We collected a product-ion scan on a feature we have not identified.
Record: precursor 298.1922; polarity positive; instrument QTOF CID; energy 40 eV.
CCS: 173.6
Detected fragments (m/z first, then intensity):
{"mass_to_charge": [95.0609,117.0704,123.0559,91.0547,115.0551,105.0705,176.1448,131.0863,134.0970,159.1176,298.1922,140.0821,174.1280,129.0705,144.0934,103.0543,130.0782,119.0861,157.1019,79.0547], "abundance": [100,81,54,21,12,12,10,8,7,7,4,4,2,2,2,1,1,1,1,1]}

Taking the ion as [M+H]+, the neutral mass is 298.1922 - 1.0073 = 297.1849 Da.
Only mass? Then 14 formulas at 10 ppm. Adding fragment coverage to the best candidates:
C15H24FN3O2 -1.1 ppm, 95%
C18H23N3O +2.7 ppm, 100%
C16H28NO2P -2.8 ppm, 47%
C11H20FN9 +7.9 ppm, 82%
C15H27N3OS -8.6 ppm, 95%
Result: C18H23N3O explains the most MS/MS signal at +2.7 ppm, RDBE 9.
The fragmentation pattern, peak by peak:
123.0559 C6H7N2O+, loss of C12H17N
117.0704 C9H9+, loss of C9H15N3O
115.0551 C9H7+, loss of C9H17N3O
95.0609 C5H7N2+, loss of C13H17NO
91.0547 C7H7+, loss of C11H17N3O; benzyl/tropylium
Parts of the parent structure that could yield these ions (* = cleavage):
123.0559 *C(=O)Cc1cnn(C)c1
117.0704 *C(C)C(*)c1ccccc1
115.0551 *C(C)C(*)c1ccccc1
95.0609 *Cc1cnn(C)c1
Answer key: 1-(2,5-dimethyl-3-phenylpyrrolidin-1-yl)-2-(1-methyl-1H-pyrazol-4-yl)ethan-1-one (C18H23N3O); SMILES CC1CC(c2ccccc2)C(C)N1C(=O)Cc1cnn(C)c1
